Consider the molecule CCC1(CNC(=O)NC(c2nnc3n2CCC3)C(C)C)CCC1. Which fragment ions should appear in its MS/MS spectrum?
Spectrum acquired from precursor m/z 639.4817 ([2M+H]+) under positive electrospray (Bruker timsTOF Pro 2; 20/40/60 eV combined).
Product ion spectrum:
110.0717 / 17 <C5H8N3+>, 164.1186 / 7 <C9H14N3+>, 181.1452 / 39 <C9H17N4+>, 207.1247 / 27 <C10H15N4O+>, 320.2447 / 100 <C17H30N5O+>
CCS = 255.5
